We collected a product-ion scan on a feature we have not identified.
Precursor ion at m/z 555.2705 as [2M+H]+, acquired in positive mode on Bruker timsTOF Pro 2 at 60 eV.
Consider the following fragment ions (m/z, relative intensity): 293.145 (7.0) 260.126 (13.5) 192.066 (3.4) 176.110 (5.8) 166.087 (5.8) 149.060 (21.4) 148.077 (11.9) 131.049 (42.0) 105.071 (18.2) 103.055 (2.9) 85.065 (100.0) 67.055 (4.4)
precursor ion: C30H39N2O8+
formula: C15H19NO4
groups: carboxylic acid, amide, benzene ring
smiles: O1C(C)CCC1C(=O)NCCc1ccc(C(=O)O)cc1
